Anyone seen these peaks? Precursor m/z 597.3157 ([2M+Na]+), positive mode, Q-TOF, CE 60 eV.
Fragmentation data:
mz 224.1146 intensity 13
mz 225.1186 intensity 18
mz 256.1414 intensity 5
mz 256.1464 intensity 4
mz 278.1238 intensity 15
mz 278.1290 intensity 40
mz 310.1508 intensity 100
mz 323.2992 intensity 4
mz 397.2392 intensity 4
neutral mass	287.1634
fragments	256.1464 C15H18N3O+, 256.1414 C13H19N3NaO+
formula	C16H21N3O2
groups	amide, methoxy, benzene ring, imidazole
smiles	COCCC(=O)Nc1nc2ccccc2n1C1CCCC1
